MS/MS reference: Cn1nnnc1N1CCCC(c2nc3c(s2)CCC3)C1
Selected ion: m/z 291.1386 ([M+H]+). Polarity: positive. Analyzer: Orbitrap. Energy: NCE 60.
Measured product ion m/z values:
57.0573=6 C3H7N+, 65.0385=11 C5H5+, 68.0494=5 C4H6N+, 80.0494=18 C5H6N+, 82.0651=7 C5H8N+, 97.0107=13, 99.0263=16, 126.0372=20 C6H8NS+, 138.0373=26 C7H8NS+, 139.0452=11 C7H9NS+, 150.0373=6 C8H8NS+, 152.0529=100 C8H10NS+, 163.0453=11 C9H9NS+, 164.0531=8 C9H10NS+, 165.0610=6 C9H11NS+, 173.1077=10, 176.0532=25 C10H10NS+, 178.0688=36 C10H12NS+, 180.0845=7 C10H14NS+, 192.0844=6 C11H14NS+
